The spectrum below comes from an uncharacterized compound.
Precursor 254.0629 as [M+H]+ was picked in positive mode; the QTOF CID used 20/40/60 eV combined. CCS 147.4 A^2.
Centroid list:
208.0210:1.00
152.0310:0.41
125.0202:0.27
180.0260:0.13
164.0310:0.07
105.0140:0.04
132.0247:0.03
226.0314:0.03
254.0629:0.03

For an [M+H]+ ion, the uncharged species has mass 254.0629 - 1.0073 = 253.0556 Da.
19 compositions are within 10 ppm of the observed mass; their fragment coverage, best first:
C12H9F2NO3 +2.3 ppm, 100%
C6H10F2N5O2P +6.3 ppm, 98%
C7H15N3O3S2 +0.6 ppm, 71%
Final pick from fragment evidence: C12H9F2NO3, at +2.3 ppm, RDBE 8.
With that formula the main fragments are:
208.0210 C10H4F2NO2+, loss of ethanol (C2H6O)
180.0260 C9H4F2NO+, loss of C3H6O2
164.0310 C9H4F2N+, loss of C3H6O3
152.0310 C8H4F2N+, loss of C4H6O3
132.0247 C8H3FN+, loss of C4H7FO3
Taken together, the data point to CCOC(=O)c1cnc2c(F)c(F)ccc2c1O (C12H9F2NO3).
